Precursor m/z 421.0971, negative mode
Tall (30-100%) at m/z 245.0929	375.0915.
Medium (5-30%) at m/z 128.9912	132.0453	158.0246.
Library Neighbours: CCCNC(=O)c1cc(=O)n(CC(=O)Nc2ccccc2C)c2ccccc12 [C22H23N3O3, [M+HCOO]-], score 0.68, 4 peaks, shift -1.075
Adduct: [M+HCOO]-
Candidate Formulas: C19H18ClFN2O3 (-0.3 ppm), C15H19F2N2O5P (-2.8 ppm), C13H16N10S2 (-3.2 ppm), C12H15ClF2N8O2 (+3.8 ppm), C20H13FN4O3 (+4.6 ppm); 70 CHNOPSFCl formulas within 5 ppm
Formula: C19H18ClFN2O3
Neutral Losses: CH2O2 (formic acid from the adduct) to 375.0915
Groups: amide; benzene ring; morpholine; aryl fluoride; aryl chloride
Smiles: O=C(Nc1ccc(CC(=O)N2CCOCC2)cc1)c1ccc(F)cc1Cl
Instrument: Orbitrap ID-X, MSn scans merged into one pseudo-MS2
Collision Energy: merged NCE 15/20/40/60
